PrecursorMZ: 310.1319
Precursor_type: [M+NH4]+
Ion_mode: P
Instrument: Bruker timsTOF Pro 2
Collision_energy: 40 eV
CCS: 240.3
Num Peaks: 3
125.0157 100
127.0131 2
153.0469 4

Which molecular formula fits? C15H17ClN2O2
Q: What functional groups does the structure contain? amide, lactam, benzene ring, aryl chloride
What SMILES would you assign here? CN1C(=O)CCCC1C(=O)N1CCc2cc(Cl)ccc21
